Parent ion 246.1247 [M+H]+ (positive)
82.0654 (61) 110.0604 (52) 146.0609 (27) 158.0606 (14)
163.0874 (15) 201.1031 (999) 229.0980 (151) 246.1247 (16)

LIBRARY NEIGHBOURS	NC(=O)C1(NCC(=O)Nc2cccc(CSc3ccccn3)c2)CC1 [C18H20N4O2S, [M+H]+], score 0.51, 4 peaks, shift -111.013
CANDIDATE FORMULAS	C13H15N3O2 (+4.1 ppm), C8H16ClN7 (+7.6 ppm), C8H15F4N3O (+9.4 ppm); 11 CHNOPSFCl formulas within 10 ppm
FORMULA	C13H15N3O2
FRAGMENTS	229.0980 C13H13N2O2+, 201.1031 C12H13N2O+, 110.0604 C6H8NO+, 82.0654 C5H8N+
NEUTRAL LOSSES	H3N (ammonia) to 229.0980, CH3NO (formamide (or NH3 + CO)) to 201.1031
RDBE	8
SMILES	c1(OCCNC2(C(N)=O)CC2)ccccc1C#N
INSTRUMENT	Bruker timsTOF Pro 2
COLLISION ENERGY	20 eV
CCS	154.2
